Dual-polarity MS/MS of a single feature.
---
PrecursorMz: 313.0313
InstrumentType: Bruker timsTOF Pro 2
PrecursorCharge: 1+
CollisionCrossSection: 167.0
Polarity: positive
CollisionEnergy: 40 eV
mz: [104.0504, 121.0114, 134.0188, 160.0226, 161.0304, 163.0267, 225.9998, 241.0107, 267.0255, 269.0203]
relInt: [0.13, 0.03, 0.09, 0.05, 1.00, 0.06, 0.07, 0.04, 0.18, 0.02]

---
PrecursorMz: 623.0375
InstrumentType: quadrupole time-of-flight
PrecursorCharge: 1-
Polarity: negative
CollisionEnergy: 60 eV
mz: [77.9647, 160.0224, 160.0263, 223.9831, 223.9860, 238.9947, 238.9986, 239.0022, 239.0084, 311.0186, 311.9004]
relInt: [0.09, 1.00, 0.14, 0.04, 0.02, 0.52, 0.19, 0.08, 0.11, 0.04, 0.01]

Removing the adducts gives 312.0240 from 313.0313 as [M+H]+, 312.0224 from 623.0375 as [2M-H]-.
1. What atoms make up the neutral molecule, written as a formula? C12H12N2O4S2
2. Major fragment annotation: from the [M+H]+ precursor, 267.0255 C11H11N2O2S2+, 241.0107 C9H9N2O2S2+, 225.9998 C9H8NO2S2+, 161.0304 C9H7NS+, 160.0226 C9H6NS+
3. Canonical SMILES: CC(NS(=O)(=O)c1csc(-c2ccccc2)n1)C(=O)O
